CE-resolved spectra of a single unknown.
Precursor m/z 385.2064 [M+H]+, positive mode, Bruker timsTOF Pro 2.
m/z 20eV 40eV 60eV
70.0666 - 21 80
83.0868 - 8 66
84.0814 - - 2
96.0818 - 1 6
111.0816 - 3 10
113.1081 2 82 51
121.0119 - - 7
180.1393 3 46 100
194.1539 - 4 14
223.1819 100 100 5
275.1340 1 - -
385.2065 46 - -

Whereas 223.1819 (C13H23N2O+) is the most intense fragment under gentle conditions, 180.1393 (C11H18NO+) prevails under harsh ones.
Give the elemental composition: C21H28N4OS. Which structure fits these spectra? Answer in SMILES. C(=O)(CC1CCCC1)NC1CCN(Cc2nnc(-c3ccccc3)s2)CC1.
